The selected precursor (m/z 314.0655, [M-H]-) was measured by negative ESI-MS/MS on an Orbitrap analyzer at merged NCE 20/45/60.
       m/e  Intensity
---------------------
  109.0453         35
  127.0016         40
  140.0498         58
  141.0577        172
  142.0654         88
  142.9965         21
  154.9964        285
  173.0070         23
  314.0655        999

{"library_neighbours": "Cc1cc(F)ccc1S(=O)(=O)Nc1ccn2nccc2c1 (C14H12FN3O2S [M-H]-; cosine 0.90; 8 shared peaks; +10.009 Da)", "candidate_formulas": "C17H14FNO2S (-0.5 ppm), C11H17Cl2F2N3O (+3.5 ppm), C12H9N7O4 (+3.7 ppm), C16H13NO6 (-4.8 ppm); 30 CHNOPSFCl formulas within 5 ppm", "formula": "C17H14FNO2S", "smiles": "c12ccccc1cccc2NS(=O)(=O)c1ccc(F)cc1C", "name": "4-fluoro-2-methyl-N-(1-naphthyl)benzenesulfonamide"}
